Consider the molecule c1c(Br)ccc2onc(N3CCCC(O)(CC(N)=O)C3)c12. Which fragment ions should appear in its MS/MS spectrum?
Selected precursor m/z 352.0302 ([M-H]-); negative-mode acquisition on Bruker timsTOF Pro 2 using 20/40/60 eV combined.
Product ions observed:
# S (above 30% of base peak)
195.9399 [C7H3BrNO-] 264.9615 [C10H6BrN2O2-]
# M (5-30%)
78.9196 [Br-] 292.9937 [C12H10BrN2O2-]
# W (below 5%)
352.0310 [C14H15BrN3O3-]
Collision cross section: 169.1
